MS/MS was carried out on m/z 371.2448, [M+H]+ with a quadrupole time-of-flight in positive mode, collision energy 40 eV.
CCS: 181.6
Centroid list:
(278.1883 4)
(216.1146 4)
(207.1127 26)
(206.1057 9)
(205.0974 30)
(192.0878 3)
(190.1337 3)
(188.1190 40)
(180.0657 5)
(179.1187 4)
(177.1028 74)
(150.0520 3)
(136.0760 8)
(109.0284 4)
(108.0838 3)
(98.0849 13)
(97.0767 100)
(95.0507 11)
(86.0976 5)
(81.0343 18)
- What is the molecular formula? C21H30N4O2
- Substructures: amide; tertiary amine; pyridine; piperazine; furan
- Suggested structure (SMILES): CCN(CC)Cc1ccc(C(=O)N2CCN(CCc3ccncc3)CC2)o1
